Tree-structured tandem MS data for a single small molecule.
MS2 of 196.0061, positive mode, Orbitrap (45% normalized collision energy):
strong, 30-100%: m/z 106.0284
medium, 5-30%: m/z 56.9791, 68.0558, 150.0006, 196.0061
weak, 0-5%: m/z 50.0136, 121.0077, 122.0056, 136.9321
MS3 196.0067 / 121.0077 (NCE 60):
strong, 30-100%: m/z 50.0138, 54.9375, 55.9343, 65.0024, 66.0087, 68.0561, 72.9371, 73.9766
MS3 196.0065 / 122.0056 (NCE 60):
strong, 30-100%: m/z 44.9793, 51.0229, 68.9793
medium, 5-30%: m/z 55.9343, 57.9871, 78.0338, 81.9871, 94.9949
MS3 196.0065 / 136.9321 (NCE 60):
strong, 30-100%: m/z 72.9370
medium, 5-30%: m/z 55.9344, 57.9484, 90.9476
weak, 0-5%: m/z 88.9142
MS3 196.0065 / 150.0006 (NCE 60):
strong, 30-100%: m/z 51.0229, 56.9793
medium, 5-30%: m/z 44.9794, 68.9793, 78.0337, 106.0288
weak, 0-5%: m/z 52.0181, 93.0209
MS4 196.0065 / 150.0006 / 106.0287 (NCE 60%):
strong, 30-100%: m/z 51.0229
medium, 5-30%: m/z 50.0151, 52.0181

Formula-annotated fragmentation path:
C8H6NO3S+, minus C2H2O3 gives C6H4NS+
C8H6NO3S+, minus CH2O2 gives C7H4NOS+, minus CS gives C6H4NO+
Q: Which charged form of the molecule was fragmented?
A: [M+H]+
Q: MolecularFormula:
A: C8H5NO3S
Q: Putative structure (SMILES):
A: O=C(O)c1csc(-c2ccco2)n1
Q: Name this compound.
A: 2-(2-furyl)-1,3-thiazole-4-carboxylic acid
